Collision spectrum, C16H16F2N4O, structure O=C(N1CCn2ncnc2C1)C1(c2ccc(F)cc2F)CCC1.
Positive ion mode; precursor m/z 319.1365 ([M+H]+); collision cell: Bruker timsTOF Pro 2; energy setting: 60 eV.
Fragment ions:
194.079:3.6 (C11H10F2N+);167.067:3.2 (C10H9F2+);153.051:15.0 (C9H7F2+);151.036:13.3 (C9H5F2+);147.036:9.4;141.052:4.0 (C8H7F2+);139.036:100.0 (C8H5F2+);133.046:21.1;127.036:62.8 (C7H5F2+);123.067:20.1;121.045:4.1;119.030:39.2;101.039:3.2;99.024:8.4;96.056:5.7 (C4H6N3+);70.041:4.2 (C2H4N3+).
Collision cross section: 169.3
